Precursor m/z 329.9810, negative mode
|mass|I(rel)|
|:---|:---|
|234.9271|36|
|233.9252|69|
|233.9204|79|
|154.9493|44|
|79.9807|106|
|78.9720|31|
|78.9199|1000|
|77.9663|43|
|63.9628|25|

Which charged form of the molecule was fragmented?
[M-H]-
Molecular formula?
C12H14BrNO3S
Major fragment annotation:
233.9252 C6H5BrNO2S-; 154.9493 C6H4Br-; 79.9807 H2NO2S-; 78.9720 HNO2S-; 78.9199 Br-; 77.9663 NO2S-
Seeing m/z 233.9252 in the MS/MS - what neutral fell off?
C6H8O
Any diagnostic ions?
78.9199 = bromide
Propose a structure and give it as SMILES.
C1C(CO)C=CC1NS(=O)(=O)c1ccc(Br)cc1
Instrument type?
Bruker timsTOF Pro 2
Which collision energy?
60 eV
Collision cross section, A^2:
164.3
